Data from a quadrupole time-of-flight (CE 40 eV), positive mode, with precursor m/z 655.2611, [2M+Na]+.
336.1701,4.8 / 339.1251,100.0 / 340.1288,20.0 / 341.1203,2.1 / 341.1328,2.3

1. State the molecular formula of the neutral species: C16H20N4OS
2. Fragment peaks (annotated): 339.1251 C16H20N4NaOS+
